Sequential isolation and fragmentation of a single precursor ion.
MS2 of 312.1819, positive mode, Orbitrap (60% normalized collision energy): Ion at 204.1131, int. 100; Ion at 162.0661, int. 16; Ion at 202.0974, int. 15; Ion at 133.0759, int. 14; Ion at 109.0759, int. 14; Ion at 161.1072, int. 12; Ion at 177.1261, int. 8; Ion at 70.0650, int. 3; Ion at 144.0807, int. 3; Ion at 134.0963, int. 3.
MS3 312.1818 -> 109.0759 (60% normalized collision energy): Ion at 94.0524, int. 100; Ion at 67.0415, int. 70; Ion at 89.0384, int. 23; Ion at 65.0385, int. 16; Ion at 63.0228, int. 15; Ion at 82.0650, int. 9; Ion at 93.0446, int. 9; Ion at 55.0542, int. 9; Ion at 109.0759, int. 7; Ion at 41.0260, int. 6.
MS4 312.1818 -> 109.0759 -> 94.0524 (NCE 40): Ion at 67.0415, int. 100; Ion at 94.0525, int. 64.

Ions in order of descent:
C17H22N5O+ -(C11H13N3O)-> C6H9N2+ -(CH3)-> C5H6N2+
Which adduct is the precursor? [M+H]+. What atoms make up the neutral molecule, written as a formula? C17H21N5O. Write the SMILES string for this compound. CCc1cc(C(=O)NCc2ccnc(N3CCCC3)c2)ncn1.
